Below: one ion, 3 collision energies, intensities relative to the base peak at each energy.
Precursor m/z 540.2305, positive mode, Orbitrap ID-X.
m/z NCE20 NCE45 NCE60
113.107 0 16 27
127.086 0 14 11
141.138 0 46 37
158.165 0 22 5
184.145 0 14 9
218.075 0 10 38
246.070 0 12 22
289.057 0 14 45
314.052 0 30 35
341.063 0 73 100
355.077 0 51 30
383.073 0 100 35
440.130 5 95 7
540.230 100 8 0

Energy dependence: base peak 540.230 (C27H35ClN7OS+) at low CE -> 341.063 (C17H14ClN4S+) at high CE.
Q: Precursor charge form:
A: [M+H]+
Q: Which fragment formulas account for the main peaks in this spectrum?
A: 440.130 C22H23ClN5OS+, 383.073 C19H16ClN4OS+, 341.063 C17H14ClN4S+, 314.052 C16H13ClN3S+, 289.057 C15H14ClN2S+, 246.070 C12H12N3OS+, 218.075 C11H12N3S+, 184.145 C9H18N3O+
Q: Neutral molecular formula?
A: C27H34ClN7OS
Q: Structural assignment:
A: Cc1sc2c(c1C)C(c1ccc(Cl)cc1)=NC(CC(=O)NCCCN1CCN(C)CC1)c1nnc(C)n1-2
Q: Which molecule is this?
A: JQ-35, (S)-
